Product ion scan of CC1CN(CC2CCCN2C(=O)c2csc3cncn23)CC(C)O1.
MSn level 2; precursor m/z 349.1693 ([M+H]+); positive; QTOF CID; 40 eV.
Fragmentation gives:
Mass	Int.	annotation
82.065	0.034	C5H8N+
92.049	0.038	C6H6N+
96.081	0.039	C6H10N+
97.089	0.090	C6H11N+
121.077	0.147	C7H9N2+
123.002	0.110	C5H3N2S+
150.996	0.400	C6H3N2OS+
180.023	0.050	C7H6N3OS+
189.139	0.181	C12H17N2+
192.023	0.032	C8H6N3OS+
234.070	1.000	C11H12N3OS+
236.065	0.058
